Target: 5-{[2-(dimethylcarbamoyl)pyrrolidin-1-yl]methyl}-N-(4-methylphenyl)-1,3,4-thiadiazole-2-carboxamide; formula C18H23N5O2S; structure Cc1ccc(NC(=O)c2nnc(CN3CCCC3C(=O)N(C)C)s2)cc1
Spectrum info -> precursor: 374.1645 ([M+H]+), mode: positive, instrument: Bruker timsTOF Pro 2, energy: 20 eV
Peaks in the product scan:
82.065 / 2 = C5H8N+, 155.118 / 100 = C8H15N2O+, 301.112 / 87 = C15H17N4OS+, 303.110 / 7, 374.165 / 33 = C18H24N5O2S+
CCS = 197.8
